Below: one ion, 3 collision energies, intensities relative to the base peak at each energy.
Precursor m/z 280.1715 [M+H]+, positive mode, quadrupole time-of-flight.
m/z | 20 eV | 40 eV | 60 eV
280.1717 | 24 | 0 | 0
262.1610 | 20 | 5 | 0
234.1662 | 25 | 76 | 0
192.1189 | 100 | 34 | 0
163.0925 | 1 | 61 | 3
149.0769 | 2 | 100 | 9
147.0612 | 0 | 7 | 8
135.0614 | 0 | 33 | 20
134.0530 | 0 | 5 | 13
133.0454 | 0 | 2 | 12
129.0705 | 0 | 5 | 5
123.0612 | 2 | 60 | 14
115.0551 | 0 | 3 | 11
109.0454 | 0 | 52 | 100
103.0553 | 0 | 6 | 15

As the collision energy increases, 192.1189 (C12H15FN+) gives way to 109.0454 (C7H6F+) as the dominant ion.
Predicted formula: C16H22FNO2. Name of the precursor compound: 1-[4-(4-fluorophenyl)azepan-1-yl]-2-hydroxy-2-methylpropan-1-one. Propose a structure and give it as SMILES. CC(C)(O)C(=O)N1CCCC(c2ccc(F)cc2)CC1.
